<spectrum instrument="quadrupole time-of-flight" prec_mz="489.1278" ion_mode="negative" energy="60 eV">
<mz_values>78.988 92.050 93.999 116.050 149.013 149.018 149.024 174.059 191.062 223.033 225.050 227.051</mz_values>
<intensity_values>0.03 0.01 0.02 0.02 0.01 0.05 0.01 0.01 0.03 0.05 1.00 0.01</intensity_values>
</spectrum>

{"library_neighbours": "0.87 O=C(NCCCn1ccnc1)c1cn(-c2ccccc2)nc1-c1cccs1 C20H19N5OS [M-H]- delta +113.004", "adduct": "[M+HCOO]-", "neutral_mass": "444.1290", "formula": "C21H24N4O3S2", "fragments": "225.050 C13H9N2S-; 149.018 C7H5N2S-; 78.988 CH3O2S-", "smiles": "CS(=O)(=O)N1CCC(CNC(=O)c2cn(-c3ccccc3)nc2-c2cccs2)CC1"}
